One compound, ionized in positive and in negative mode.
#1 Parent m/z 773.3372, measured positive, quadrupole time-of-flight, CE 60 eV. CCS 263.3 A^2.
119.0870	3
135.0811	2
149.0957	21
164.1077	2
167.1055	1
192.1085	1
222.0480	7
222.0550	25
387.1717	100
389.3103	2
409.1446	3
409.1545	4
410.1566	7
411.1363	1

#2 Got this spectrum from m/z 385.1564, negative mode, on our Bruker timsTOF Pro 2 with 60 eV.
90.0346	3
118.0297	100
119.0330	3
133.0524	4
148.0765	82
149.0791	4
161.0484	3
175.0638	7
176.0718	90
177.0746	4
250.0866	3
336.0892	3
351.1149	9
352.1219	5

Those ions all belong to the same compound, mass 386.1650 from 773.3372 as [2M+H]+; 386.1637 from 385.1564 as [M-H]-.
{"formula": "C24H22N2O3", "fragments": "from the [M-H]- precursor, 351.1149 C23H15N2O2-, 176.0718 C10H10NO2-, 175.0638 C10H9NO2-, 148.0765 C9H10NO-, 118.0297 C7H4NO-", "smiles": "COc1cc(C)c(NC(=O)c2cccc(Oc3ccc(C#N)cc3)c2)c(C)c1C"}
